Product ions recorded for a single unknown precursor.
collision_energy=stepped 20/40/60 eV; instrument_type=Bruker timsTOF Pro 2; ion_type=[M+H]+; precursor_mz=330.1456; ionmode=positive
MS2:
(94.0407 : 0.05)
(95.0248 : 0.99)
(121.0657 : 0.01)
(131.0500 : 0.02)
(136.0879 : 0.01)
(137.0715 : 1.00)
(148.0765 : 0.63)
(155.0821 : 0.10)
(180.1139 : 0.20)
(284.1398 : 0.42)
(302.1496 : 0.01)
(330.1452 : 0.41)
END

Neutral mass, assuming [M+H]+: 330.1456 - 1.0073 = 329.1383 Da.
How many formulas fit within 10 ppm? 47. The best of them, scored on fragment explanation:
C10H19N9O2S +0.2 ppm, 100%
C14H20FN3O5 -1.1 ppm, 100%
C17H19N3O4 +2.3 ppm, 100%
Result: C17H19N3O4 (+2.3 ppm, RDBE 10). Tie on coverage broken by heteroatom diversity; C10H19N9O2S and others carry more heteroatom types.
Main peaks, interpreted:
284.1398 C16H18N3O2+, loss of formic acid (or H2O + CO) (CH2O2)
180.1139 C9H14N3O+, loss of C8H6O3
148.0765 C9H10NO+, loss of C8H10N2O3
137.0715 C7H9N2O+, loss of C10H11NO3
95.0248 C4H3N2O+, loss of C13H17NO3
94.0407 C4H4N3+, loss of C13H16O4
Fragment-to-structure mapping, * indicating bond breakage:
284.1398 *C1c2ccccc2OCCN1C(=O)c1cn(C(C)C)cn1
180.1139 *CCN(*)C(=O)c1cn(C(C)C)cn1
148.0765 *C1c2ccccc2OCCN1*
137.0715 *C(=O)c1cn(C(C)C)cn1
The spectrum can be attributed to 4-[1-(propan-2-yl)-1H-imidazole-4-carbonyl]-2,3,4,5-tetrahydro-1,4-benzoxazepine-5-carboxylic acid, C17H19N3O4, CC(C)n1cnc(C(=O)N2CCOc3ccccc3C2C(=O)O)c1.
